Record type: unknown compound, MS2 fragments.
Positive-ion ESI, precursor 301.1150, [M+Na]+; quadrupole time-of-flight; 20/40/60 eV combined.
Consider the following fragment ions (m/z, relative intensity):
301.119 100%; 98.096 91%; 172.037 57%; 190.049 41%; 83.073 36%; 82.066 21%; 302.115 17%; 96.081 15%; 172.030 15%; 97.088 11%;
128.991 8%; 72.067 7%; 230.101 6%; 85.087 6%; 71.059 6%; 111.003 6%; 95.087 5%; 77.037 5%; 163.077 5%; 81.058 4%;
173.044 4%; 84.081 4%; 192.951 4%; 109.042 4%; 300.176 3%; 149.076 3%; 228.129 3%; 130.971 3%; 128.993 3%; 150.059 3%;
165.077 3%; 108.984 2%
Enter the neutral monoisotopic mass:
278.1267
Formula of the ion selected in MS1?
C14H18N2NaO4+
Which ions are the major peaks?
172.037 C8H7NNaO2+; 98.096 C6H12N+; 96.081 C6H10N+; 83.073 C5H9N+; 82.066 C5H8N+
Give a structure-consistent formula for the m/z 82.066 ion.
C5H8N+
Loss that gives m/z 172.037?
C6H11NO2
Composition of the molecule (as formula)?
C14H18N2O4
Unsaturation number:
7
Which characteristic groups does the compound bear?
carboxylic acid, amide, pyridine
Proposed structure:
Cc1ccn(CC(=O)NC(CC2CC2)C(=O)O)c(=O)c1
